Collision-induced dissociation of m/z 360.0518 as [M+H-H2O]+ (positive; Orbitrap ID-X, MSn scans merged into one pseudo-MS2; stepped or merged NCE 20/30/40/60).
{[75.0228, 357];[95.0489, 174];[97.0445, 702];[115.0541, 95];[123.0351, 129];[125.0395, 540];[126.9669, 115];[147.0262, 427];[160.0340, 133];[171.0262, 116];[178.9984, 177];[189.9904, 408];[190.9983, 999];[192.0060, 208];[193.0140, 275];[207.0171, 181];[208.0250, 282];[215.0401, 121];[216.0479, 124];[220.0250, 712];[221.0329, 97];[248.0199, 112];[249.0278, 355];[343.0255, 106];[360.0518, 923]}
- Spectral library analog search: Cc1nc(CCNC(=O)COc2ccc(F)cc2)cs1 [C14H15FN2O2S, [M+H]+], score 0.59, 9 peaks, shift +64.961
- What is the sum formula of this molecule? C18H16FNO3S2
- Annotate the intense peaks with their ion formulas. 220.0250 C11H10NS2+; 190.9983 C10H7S2+; 189.9904 C10H6S2+; 125.0395 C7H6FO+; 97.0445 C6H6F+
- Calculate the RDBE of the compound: 11
- Give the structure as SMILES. O=C(COc1ccccc1F)NCC(O)c1ccc(-c2cccs2)s1
